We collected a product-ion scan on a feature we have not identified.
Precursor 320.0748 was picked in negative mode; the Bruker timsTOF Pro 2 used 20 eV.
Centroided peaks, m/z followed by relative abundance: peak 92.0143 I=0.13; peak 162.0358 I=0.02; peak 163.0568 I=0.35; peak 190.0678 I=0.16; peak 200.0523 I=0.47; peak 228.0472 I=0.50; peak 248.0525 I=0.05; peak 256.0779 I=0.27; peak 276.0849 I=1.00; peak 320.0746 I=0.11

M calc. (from [M-H]-): 320.0748 + 1.0073 = 321.0821 Da
Of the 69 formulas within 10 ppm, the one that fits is C16H13F2NO4 (+2.5 ppm, RDBE 10).
My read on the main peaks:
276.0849 C15H12F2NO2-, loss of carbon dioxide (CO2)
256.0779 C15H11FNO2-, loss of CHFO2
248.0525 C13H8F2NO2-, loss of C3H4O2
190.0678 C11H9FNO-, loss of C5H3FO3
92.0143 C5H2NO-, loss of C11H10F2O3
Bond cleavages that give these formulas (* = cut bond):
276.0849 *c1coc(C(=O)NC2(c3ccc(F)cc3F)CCC2)c1
The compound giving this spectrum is 5-{[1-(2,4-difluorophenyl)cyclobutyl]carbamoyl}furan-3-carboxylic acid, C16H13F2NO4, SMILES O=C(O)c1coc(C(=O)NC2(c3ccc(F)cc3F)CCC2)c1.
